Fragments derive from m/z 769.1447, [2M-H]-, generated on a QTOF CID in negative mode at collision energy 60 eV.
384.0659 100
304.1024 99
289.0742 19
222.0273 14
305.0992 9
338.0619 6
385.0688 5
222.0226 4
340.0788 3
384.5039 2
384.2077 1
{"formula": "C17H20ClNO5S", "fragments": "340.0788 C16H19ClNO3S-, 338.0619 C16H17ClNO3S-, 304.1024 C16H18NO3S-, 222.0226 C10H8NO3S-", "groups": "carboxylic acid; amide; sulfone; benzene ring; pyrrolidine; aryl chloride", "smiles": "S(C)(=O)(=O)c1ccc(Cl)c(C(=O)N2C(C(=O)O)CC3CCCCC32)c1"}
